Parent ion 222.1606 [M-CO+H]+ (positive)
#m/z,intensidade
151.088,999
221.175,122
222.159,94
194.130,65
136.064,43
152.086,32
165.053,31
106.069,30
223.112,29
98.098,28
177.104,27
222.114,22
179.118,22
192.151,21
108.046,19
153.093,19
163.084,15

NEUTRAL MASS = 249.1477
CANDIDATE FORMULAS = C13H19N3O2 (+2.1 ppm), C10H20FN3O3 (-2.5 ppm), C11H24NO3P (-4.6 ppm), C12H24ClNO2 (-5.3 ppm), C8H20ClN7 (+5.5 ppm)
FORMULA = C13H19N3O2
FRAGMENTS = 194.130 C10H16N3O+; 151.088 C8H11N2O+; 136.064 C7H8N2O+
NEUTRAL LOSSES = C2H4 (ethylene) to 194.130
GROUPS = amide; pyridine
SMILES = N(CC1CCCO1)c1ccc(C(=O)N(C)C)cn1
INSTRUMENT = Bruker timsTOF Pro 2
COLLISION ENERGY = 20 eV
CCS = 149.4
